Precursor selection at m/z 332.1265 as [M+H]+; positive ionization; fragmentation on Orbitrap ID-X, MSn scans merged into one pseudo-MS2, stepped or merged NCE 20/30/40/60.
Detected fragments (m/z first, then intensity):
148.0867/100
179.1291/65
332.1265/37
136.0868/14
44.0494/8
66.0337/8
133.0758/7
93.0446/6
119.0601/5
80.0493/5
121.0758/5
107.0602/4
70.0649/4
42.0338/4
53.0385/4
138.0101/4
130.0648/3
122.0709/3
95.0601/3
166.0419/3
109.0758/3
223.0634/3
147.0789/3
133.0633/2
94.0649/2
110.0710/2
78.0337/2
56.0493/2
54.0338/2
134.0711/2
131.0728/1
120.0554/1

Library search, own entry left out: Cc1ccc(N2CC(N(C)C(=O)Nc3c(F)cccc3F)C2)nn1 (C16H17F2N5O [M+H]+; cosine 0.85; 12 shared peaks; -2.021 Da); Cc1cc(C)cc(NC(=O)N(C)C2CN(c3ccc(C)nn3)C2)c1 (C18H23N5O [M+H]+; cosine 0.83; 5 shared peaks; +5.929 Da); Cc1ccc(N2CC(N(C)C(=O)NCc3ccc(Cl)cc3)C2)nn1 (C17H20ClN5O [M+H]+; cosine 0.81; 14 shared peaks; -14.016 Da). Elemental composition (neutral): C16H18ClN5O. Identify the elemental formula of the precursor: C16H19ClN5O+. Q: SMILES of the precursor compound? Cc1ccc(N2CC(N(C)C(=O)Nc3ccccc3Cl)C2)nn1.
